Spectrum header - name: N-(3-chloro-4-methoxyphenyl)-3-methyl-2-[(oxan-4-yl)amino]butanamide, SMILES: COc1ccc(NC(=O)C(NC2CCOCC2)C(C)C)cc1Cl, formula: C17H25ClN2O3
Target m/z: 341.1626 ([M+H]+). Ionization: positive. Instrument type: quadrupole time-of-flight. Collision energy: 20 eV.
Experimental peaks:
- High, >30%: 156.1389 [C9H18NO+]
- Mid, 5-30%: 112.1124 [C7H14N+] / 341.1633 [C17H26ClN2O3+]
CCS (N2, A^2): 189.8
